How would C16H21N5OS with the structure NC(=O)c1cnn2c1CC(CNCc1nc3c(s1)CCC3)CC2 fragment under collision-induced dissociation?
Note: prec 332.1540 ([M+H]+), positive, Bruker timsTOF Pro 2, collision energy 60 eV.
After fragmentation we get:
68.981 20
77.040 37
92.050 32 C6H6N+
93.058 34 C6H7N+
94.066 64
97.011 432
99.026 21
104.050 27 C7H6N+
105.058 39 C7H7N+
106.066 30 C7H8N+
111.027 109
126.038 108 C6H8NS+
133.077 26 C8H9N2+
138.038 999 C7H8NS+
161.072 214 C9H9N2O+
